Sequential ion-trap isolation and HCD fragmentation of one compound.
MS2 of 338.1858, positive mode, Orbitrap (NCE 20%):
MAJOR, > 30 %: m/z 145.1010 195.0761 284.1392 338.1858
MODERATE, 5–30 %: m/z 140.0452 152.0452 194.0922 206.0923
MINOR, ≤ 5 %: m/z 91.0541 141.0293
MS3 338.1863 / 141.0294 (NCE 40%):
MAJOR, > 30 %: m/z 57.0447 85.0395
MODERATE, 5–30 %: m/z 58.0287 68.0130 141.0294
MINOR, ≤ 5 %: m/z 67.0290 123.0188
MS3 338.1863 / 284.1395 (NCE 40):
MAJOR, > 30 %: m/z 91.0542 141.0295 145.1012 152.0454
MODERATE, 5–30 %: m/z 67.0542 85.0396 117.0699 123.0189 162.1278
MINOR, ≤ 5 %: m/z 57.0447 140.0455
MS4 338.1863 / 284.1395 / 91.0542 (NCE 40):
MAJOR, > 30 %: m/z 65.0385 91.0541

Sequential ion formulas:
C20H24N3O2+, minus C4H6 gives C16H18N3O2+, minus C9H11N3O2 gives C7H7+
What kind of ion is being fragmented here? [M+H]+. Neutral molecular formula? C20H23N3O2. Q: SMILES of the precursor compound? O=C(c1cnc(OCC2CC2)cn1)N1CCCC1Cc1ccccc1.
